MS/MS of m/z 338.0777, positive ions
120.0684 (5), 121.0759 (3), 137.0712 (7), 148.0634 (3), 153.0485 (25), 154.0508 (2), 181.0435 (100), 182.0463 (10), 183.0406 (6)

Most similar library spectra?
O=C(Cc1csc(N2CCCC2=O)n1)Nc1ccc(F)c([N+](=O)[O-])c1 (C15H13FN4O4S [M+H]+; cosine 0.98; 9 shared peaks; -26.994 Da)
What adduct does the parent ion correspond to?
[M+H]+
What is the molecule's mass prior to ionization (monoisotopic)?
337.0697
What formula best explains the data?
C15H13F2N3O2S
Sum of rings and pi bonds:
10
Give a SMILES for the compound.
c1cc(F)cc(NC(=O)Cc2csc(N3CCCC3=O)n2)c1F
Which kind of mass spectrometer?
Bruker timsTOF Pro 2
Energy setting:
40 eV
Collision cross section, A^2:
177.1
